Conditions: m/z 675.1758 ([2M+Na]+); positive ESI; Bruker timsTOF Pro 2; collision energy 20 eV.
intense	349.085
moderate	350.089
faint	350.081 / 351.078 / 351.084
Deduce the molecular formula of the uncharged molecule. C14H18N2O5S
What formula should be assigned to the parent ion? C28H36N4NaO10S2+
